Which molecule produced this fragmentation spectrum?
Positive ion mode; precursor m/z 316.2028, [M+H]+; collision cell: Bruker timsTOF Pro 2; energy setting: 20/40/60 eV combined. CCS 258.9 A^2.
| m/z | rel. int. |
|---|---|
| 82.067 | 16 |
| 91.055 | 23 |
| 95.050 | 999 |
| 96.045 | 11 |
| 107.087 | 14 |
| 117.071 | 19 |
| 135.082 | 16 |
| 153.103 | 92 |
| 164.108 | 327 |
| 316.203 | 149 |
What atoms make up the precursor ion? C18H26N3O2+. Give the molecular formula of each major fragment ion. 164.108 C10H14NO+; 153.103 C8H13N2O+; 95.050 C6H7O+. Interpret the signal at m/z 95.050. C6H7O+. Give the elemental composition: C18H25N3O2. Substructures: tertiary amine, pyridine, pyrrolidine, furan. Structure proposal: Cc1ccoc1CN1CCC(Oc2ccnc(CN(C)C)c2)C1.
